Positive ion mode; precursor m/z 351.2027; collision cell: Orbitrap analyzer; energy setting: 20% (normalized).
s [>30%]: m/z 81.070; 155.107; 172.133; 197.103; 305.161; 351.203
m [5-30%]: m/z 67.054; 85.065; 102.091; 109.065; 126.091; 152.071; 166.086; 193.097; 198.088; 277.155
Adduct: [M+H]+
Formula: C17H26N4O4
Smiles: CCOC(=O)C1CCC(NC(=O)c2cn(C3CCOCC3)nn2)CC1
